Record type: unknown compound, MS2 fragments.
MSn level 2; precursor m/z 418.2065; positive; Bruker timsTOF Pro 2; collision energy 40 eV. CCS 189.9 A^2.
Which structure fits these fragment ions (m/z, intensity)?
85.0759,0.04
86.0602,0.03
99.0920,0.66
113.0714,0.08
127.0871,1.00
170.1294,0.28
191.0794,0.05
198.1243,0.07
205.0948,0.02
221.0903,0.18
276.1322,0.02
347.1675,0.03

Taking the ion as [M+H]+, the neutral mass is 418.2065 - 1.0073 = 417.1992 Da.
Mass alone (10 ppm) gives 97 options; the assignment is C18H26F3N5O3, error +1.1 ppm, RDBE 7.
Explained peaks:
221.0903 C9H12F3N2O+, loss of C9H15N3O2
170.1294 C8H16N3O+, loss of C10H11F3N2O2
127.0871 C6H11N2O+, loss of C12H16F3N3O2
113.0714 C5H9N2O+, loss of C13H18F3N3O2
99.0920 C5H11N2+, loss of C13H16F3N3O3
Confirmed: Cc1nn(CC(F)(F)F)c(C)c1C1COCCN1C(=O)CN1CCN(C)C(=O)C1 (C18H26F3N5O3).
